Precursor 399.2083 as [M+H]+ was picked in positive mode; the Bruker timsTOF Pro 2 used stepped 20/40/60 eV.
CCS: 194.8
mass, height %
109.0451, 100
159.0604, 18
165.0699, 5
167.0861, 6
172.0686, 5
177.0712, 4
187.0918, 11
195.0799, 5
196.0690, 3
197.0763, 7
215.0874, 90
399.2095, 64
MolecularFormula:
C23H27FN2O3
Functional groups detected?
lactam; secondary amine; benzene ring; aryl fluoride
Write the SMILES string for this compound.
O=C1CCC(NCc2cccc(OCc3ccccc3F)c2)C(C2CCCO2)N1
